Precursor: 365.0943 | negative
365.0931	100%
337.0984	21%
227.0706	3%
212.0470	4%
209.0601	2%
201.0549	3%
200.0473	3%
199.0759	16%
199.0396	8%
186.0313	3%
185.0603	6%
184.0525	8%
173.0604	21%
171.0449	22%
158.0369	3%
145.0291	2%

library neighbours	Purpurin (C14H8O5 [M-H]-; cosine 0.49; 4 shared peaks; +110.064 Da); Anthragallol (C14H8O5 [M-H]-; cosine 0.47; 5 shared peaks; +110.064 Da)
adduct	[M-H]-
neutral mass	366.1023
formula	C22H19ClO3
fragments	337.0984 C21H18ClO2-; 212.0470 C13H8O3-; 199.0759 C13H11O2-; 199.0396 C12H7O3-; 185.0603 C12H9O2-; 184.0525 C12H8O2-; 173.0604 C11H9O2-; 171.0449 C11H7O2-
rdbe	13
name	Atovaquone
smiles	O=C1C(=O)c2ccccc2C(O)=C1C1CCC(c2ccc(Cl)cc2)CC1
instrument	Orbitrap ID-X, MSn scans merged into one pseudo-MS2
collision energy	NCE 20/40/60 merged
